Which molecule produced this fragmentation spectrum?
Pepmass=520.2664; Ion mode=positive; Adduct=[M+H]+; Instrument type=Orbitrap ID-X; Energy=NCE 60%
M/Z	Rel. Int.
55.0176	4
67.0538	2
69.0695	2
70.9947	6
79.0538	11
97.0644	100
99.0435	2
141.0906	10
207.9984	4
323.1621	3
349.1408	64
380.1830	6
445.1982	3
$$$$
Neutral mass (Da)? 519.2594
What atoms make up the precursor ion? C27H34N7O4+
Name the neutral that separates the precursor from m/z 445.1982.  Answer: C3H9NO
What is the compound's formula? C27H33N7O4
double_bond_equivalents: 15
Which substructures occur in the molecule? aniline nitrogen, urea, benzene ring, morpholine, pyrazole, pyrimidine
Proposed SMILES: CNC(=O)Nc1ccc(-c2nc(N3CC4CCC(C3)O4)c3cnn(C4CCC5(CC4)OCCO5)c3n2)cc1
